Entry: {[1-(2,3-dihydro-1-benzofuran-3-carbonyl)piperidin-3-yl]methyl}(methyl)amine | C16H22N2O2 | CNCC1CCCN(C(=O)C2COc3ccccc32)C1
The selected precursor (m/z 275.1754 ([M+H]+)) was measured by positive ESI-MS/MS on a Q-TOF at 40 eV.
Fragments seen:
[
91.0549 (82) = C7H7+
98.0970 (36) = C6H12N+
119.0497 (100) = C8H7O+
129.1397 (6) = C7H17N2+
131.0497 (10) = C9H7O+
174.0919 (7) = C11H12NO+
244.1330 (2) = C15H18NO2+
275.1745 (2) = C16H23N2O2+
]
CCS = 161.1
